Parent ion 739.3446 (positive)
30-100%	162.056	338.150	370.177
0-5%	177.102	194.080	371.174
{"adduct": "[2M+H]+", "formula": "C20H23N3O4", "fragments": "370.177 C20H24N3O4+, 338.150 C19H20N3O3+, 177.102 C10H13N2O+, 162.056 C9H8NO2+", "smiles": "CCc1[nH]c(C(=O)Nc2ccc(N3CCCC3=O)cc2)c(C)c1C(=O)OC", "instrument": "Bruker timsTOF Pro 2", "collision_energy": "stepped 20/40/60 eV", "ccs": "272.8"}
